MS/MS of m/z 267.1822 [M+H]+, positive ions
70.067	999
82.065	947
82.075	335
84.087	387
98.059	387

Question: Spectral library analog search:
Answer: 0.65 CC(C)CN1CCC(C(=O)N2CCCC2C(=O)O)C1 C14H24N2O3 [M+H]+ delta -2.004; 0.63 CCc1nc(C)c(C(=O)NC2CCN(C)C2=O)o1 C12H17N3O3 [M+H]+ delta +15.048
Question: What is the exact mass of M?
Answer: 266.1743
Question: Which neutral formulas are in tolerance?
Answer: C10H23FN4O3 (-1.9 ppm), C13H22N4O2 (+2.4 ppm), C11H27N2O3P (-3.8 ppm); 6 CHNOPSFCl formulas within 10 ppm
Question: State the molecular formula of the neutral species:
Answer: C13H22N4O2
Question: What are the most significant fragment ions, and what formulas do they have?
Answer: 98.059 C5H8NO+, 82.065 C5H8N+, 70.067 C4H8N+
Question: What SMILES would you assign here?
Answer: Cc1nn(C)c(C)c1OCC(=O)N1CCCC(N)C1
Question: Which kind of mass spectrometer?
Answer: Bruker timsTOF Pro 2
Question: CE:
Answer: 60 eV
Question: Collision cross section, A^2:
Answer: 163.5
